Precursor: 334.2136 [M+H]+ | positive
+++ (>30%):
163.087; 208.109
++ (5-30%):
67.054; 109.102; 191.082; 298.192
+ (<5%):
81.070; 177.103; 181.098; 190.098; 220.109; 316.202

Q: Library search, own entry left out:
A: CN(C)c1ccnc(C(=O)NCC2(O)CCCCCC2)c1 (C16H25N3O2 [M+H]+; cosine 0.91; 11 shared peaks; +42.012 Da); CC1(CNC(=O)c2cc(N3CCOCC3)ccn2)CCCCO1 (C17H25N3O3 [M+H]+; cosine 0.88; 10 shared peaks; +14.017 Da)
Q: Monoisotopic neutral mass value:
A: 333.2052
Q: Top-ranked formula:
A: C18H27N3O3
Q: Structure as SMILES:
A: O=C(NCC1(O)CCCCCC1)c1cc(N2CCOCC2)ccn1
Q: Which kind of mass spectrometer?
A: Bruker timsTOF Pro 2
Q: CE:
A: 40 eV
Q: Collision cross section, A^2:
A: 189.1
